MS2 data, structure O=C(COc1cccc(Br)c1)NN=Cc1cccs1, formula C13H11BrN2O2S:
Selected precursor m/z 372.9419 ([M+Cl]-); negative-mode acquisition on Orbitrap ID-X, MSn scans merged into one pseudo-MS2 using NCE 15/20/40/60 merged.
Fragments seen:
# STRONG (30-100%)
78.9188 [Br-]	169.9610	170.9451 [C6H4BrO-]	227.9659 [C8H7BrNO2-]	336.9643 [C13H10BrN2O2S-]
# MEDIUM (5-30%)
278.9588
